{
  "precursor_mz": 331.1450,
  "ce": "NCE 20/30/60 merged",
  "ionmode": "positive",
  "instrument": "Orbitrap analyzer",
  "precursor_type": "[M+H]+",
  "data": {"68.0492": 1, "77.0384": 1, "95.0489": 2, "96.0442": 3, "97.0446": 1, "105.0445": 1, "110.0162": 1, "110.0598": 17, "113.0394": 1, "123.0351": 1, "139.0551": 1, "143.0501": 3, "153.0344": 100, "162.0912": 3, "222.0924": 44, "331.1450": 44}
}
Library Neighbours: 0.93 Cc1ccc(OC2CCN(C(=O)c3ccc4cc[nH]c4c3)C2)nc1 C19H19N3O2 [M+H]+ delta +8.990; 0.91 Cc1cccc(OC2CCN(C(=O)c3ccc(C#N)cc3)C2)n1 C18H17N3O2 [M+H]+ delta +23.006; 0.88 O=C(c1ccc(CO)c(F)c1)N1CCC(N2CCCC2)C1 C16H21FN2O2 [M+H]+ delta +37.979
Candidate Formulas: C14H18N8S (+0.6 ppm), C18H19FN2O3 (-0.7 ppm), C13H19F5N2O2 (+3.2 ppm); 30 CHNOPSFCl formulas within 5 ppm
Formula: C18H19FN2O3
Precursor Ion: C18H20FN2O3+
Fragments: 222.0924 C12H13FNO2+, 153.0344 C8H6FO2+, 110.0598 C6H8NO+
Smiles: COc1ccc(C(=O)N2CCC(Oc3ccc(C)cn3)C2)cc1F
